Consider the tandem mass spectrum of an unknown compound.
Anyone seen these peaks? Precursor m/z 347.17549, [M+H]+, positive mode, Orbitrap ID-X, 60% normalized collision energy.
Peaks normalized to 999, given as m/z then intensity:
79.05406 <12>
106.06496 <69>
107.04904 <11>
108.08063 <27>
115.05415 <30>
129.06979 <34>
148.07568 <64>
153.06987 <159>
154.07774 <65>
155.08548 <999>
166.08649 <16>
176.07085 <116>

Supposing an [M+H]+ ion, M works out to 347.17549 - 1.0073 = 346.1682 Da.
Against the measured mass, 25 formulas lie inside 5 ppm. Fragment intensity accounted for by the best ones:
C22H22N2O2 +0.2 ppm, 100%
C15H22N8S -1.7 ppm, 95%
C19H23FN2O3 -3.1 ppm, 100%
Coverage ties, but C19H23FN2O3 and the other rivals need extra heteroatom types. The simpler C22H22N2O2 is right (+0.2 ppm; RDBE 13).
Can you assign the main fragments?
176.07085 C10H10NO2+, loss of C12H13N
155.08548 C12H11+, loss of C10H12N2O2
154.07774 C12H10+, loss of C10H13N2O2
153.06987 C12H9+, loss of C10H14N2O2
106.06496 C7H8N+, loss of C15H15NO2
The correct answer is PLpro inhibitor, C22H22N2O2, SMILES CC(=O)Nc1ccc(C)c(C(=O)NC(C)c2cccc3ccccc23)c1.
